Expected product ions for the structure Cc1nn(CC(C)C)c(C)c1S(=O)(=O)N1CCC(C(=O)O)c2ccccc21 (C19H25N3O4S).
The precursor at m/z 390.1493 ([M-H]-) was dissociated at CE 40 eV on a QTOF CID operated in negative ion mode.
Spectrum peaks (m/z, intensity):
151.124 (100, C9H15N2-), 215.086 (99, C9H15N2O2S-), 247.045 (62), 134.025 (21), 158.016 (8, C5H6N2O2S-), 246.036 (5), 95.060 (2, C5H7N2-), 94.053 (2), 172.031 (2, C6H8N2O2S-)
Ion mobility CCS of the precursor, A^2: 273.2
